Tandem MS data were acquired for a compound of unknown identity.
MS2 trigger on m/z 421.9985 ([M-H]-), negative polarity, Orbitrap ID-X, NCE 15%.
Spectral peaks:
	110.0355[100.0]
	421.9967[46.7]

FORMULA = C17H12Cl3N5O2
GROUPS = amide; ketone; benzene ring; aryl chloride
NAME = Carboxyamidotriazole
SMILES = NC(=O)c1nnn(Cc2cc(Cl)c(C(=O)c3ccc(Cl)cc3)c(Cl)c2)c1N
